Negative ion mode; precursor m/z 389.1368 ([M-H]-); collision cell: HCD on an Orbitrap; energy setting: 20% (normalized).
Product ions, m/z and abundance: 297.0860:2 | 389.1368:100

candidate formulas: C20H18N6O3 (+0.1 ppm), C22H21F3O3 (-0.5 ppm), C20H26N2O2S2 (+1.3 ppm), C13H24ClN8O2P (-1.9 ppm), C19H22N2O7 (+3.5 ppm); 66 CHNOPSFCl formulas within 5 ppm
formula: C20H18N6O3
groups: amide; benzene ring; pyridine; pyrazole; pyrimidine
smiles: CCn1c(=O)[nH]c2cc(C(=O)Nc3cnn(Cc4cccnc4)c3)ccc2c1=O
